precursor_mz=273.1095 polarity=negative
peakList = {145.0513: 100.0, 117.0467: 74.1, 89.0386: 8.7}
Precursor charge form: [M-H]-
Formulas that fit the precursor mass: C17H16F2O (-0.5 ppm), C9H18ClF3N4 (-1.6 ppm), C9H20F2N2O3S (+1.8 ppm), C12H14N6O2 (-3.8 ppm), C10H19N4O3P (-9.9 ppm); 26 CHNOPSFCl formulas within 10 ppm
What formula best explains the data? C12H14N6O2
Main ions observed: 145.0513 C7H5N4-
SMILES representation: CNC(=O)NC(=O)CCn1nnc(-c2ccccc2)n1
Instrument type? Bruker timsTOF Pro 2
CE: stepped 20/40/60 eV
CCS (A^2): 172.3
